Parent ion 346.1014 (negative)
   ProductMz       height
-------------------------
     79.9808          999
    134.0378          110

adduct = [M+Cl]-
formula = C14H21N3O3S
smiles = Cc1ccc(S(N)(=O)=O)cc1C(=O)NC1CCCN(C)C1
instrument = Bruker timsTOF Pro 2
collision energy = 60 eV
ccs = 181.7
